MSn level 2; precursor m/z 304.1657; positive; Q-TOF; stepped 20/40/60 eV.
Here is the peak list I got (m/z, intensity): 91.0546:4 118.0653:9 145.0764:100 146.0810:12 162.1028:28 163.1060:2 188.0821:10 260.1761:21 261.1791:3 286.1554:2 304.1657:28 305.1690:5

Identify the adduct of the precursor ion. [M+H]+. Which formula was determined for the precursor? C16H22N3O3+. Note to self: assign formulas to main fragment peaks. 260.1761 C15H22N3O+; 162.1028 C9H12N3+; 145.0764 C9H9N2+. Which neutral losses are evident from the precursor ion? CO2 (carbon dioxide) to 260.1761. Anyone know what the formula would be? C16H21N3O3. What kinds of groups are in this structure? carboxylic acid; amide; benzene ring; imidazole. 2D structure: Cc1ccc2[nH]c(CNC(=O)C(C(=O)O)C(C)(C)C)nc2c1.
